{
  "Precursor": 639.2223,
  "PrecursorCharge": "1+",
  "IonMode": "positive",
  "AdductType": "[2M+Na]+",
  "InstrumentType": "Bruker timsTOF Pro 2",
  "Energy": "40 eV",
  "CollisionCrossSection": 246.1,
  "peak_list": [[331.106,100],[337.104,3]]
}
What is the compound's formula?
C18H16N2O3
